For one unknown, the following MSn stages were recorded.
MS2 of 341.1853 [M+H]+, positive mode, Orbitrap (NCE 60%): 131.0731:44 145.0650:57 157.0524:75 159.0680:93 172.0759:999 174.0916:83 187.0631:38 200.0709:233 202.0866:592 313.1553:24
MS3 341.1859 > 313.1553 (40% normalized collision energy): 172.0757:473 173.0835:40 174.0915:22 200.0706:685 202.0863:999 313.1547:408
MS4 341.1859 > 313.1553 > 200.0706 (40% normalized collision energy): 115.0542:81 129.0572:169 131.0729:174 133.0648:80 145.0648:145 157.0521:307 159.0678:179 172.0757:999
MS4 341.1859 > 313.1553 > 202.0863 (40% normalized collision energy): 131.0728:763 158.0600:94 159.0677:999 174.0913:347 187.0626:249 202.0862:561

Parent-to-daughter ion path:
C20H25N2O3+ -(C2H4)-> C18H21N2O3+ -(C6H11NO)-> C12H10NO2+
C20H25N2O3+ -(C2H4)-> C18H21N2O3+ -(C6H9NO)-> C12H12NO2+
1. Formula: C20H24N2O3
2. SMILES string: COc1ccc2nc(C)c(C(=O)N3CCOCC4(CCC4)C3)cc2c1
